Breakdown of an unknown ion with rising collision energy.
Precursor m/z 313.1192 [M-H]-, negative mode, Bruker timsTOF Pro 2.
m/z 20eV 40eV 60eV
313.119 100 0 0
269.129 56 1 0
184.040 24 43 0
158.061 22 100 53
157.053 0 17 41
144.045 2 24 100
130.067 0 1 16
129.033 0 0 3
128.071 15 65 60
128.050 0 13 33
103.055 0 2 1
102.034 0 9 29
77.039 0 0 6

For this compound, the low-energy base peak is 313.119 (C17H17N2O4-) and the high-energy base peak is 144.045 (C9H6NO-).
Fragments: 269.129 C16H17N2O2-, 184.040 C11H6NO2-, 158.061 C10H8NO-, 157.053 C10H7NO-, 144.045 C9H6NO-, 130.067 C9H8N-, 128.071 C6H10NO2-, 128.050 C9H6N-
Formula: C17H18N2O4
Smiles: O=C(O)C1CCCN(C(=O)Cn2ccc(=O)c3ccccc32)C1
